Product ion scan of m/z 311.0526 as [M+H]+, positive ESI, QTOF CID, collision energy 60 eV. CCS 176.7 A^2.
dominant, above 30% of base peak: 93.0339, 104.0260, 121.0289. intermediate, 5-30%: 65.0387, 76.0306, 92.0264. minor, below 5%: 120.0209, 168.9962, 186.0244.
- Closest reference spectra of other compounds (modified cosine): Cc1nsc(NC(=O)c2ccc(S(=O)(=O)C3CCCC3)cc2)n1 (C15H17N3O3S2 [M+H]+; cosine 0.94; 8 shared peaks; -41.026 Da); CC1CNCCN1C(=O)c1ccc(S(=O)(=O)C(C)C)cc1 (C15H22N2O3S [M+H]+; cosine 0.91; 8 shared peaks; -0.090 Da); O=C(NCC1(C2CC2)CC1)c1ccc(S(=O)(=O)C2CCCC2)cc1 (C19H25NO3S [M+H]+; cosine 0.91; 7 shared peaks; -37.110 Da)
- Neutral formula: C13H14N2O3S2
- Formula, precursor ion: C13H15N2O3S2+
- Peak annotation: 168.9962 C7H5O3S+, 104.0260 C7H4O+, 76.0306 C6H4+
- Detected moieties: amide, sulfone, benzene ring, thiazole
- Give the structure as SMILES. CC(C)S(=O)(=O)c1ccc(C(=O)Nc2nccs2)cc1
